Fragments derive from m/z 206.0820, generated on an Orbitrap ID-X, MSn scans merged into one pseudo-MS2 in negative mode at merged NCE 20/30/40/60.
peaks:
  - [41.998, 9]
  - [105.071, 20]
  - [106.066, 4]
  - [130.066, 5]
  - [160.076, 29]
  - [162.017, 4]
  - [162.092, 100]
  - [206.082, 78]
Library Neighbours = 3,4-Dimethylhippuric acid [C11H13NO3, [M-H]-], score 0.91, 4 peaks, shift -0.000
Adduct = [M-H]-
Formula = C11H13NO3
Precursor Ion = C11H12NO3-
Fragments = 162.092 C10H12NO-, 160.076 C10H10NO-, 130.066 C9H8N-, 106.066 C7H8N-, 105.071 C8H9-, 41.998 CNO-
Neutral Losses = CO2 (carbon dioxide) to 162.092, CH2O2 (formic acid (or H2O + CO)) to 160.076
Groups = carboxylic acid; amide; benzene ring
Smiles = Cc1cc(C)cc(C(=O)NCC(=O)O)c1
Name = 3,5-dimethylbenzoic acid glycine
